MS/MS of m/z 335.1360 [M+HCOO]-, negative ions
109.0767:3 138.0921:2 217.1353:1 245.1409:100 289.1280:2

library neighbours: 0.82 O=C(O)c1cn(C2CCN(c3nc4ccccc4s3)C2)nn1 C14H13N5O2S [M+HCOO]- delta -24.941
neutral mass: 290.1379
formula: C14H18N4O3
fragments: 245.1409 C13H17N4O-
groups: carboxylic acid; amide; pyrrolidine
smiles: O=C(O)c1cn(C2CCN(C(=O)C3CC=CCC3)C2)nn1
instrument: Orbitrap ID-X
collision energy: 20% (normalized)
